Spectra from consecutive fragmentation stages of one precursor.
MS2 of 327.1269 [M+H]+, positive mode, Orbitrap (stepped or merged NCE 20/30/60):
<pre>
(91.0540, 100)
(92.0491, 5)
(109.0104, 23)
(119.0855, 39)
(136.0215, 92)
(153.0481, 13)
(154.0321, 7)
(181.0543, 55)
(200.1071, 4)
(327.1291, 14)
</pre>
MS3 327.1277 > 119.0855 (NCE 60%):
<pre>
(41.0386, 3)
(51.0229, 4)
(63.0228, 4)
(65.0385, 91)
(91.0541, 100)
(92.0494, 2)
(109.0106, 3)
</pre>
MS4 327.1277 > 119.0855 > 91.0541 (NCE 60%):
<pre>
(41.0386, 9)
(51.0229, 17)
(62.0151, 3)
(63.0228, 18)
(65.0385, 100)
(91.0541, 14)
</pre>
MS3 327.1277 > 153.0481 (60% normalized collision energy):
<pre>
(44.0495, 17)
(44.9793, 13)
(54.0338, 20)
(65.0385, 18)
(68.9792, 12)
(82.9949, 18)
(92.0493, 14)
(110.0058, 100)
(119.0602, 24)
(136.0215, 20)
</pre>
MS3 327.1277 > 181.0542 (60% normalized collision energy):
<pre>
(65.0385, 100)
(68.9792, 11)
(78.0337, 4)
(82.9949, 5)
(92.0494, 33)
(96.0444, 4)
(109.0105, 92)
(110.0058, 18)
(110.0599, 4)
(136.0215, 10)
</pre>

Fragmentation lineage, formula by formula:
C17H19N4OS+ -(C8H8N4OS)-> C9H11+ -(C2H4)-> C7H7+
C17H19N4OS+ -(C10H10O)-> C7H9N4S+
Q: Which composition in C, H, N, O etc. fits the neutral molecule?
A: C17H18N4OS
Q: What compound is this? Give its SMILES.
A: CCC(C(=O)NCc1cn(-c2cccs2)nn1)c1ccccc1
